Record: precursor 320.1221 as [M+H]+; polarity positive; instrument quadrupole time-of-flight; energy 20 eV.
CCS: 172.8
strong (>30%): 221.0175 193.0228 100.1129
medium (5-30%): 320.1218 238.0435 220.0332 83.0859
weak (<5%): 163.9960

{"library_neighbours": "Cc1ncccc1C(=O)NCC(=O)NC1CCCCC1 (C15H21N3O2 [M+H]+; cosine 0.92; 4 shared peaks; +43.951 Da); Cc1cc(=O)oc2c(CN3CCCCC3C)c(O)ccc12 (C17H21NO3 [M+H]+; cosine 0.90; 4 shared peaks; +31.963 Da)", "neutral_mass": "319.1144", "formula": "C13H16F3N3O3", "fragments": "238.0435 C7H7F3N3O3+, 221.0175 C7H4F3N2O3+, 193.0228 C6H4F3N2O2+, 100.1129 C6H14N+, 83.0859 C6H11+", "smiles": "O=C(CNC(=O)c1ncoc1C(F)(F)F)NC1CCCCC1"}
